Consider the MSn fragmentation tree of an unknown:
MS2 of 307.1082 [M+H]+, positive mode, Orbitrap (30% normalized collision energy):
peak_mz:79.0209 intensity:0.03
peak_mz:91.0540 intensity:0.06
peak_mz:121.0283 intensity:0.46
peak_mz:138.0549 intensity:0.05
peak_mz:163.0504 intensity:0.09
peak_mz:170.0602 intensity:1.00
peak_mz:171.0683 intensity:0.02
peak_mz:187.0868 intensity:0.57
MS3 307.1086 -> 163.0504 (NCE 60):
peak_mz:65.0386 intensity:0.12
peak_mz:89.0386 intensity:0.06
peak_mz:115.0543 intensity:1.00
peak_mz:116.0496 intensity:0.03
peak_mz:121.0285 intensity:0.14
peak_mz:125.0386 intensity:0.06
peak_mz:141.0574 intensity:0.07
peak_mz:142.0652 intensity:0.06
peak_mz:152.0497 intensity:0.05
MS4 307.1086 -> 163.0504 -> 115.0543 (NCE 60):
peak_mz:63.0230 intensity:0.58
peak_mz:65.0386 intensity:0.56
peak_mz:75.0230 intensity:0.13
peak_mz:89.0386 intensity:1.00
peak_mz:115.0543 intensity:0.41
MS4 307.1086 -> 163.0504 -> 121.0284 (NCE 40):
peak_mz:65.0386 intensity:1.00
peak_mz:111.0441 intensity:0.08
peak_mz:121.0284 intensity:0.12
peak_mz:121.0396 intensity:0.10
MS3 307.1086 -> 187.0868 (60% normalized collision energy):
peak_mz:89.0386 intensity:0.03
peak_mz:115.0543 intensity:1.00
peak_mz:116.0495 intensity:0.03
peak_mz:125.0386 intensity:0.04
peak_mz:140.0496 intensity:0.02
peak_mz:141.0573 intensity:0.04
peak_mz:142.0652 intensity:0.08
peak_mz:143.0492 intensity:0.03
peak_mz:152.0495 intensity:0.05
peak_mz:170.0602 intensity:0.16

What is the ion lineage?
C18H15N2O3+ -(C10H8O)-> C8H7N2O2+ -(CH2N2)-> C7H5O2+
C18H15N2O3+ -(C7H4O2)-> C11H11N2O+
Question: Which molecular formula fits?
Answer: C18H14N2O3
Question: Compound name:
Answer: HNASH
Question: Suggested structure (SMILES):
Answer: c12ccccc1ccc(O)c2C=NNC(=O)c1ccccc1O
